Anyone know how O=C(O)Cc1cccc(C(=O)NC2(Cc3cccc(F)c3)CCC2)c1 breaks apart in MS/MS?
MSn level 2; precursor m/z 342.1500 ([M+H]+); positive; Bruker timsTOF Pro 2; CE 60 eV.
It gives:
77.0394 113
79.0551 176
83.0301 110
91.0547 475 C7H7+
106.0657 119
109.0453 999 C7H6F+
134.0604 416 C8H8NO+
163.0412 118
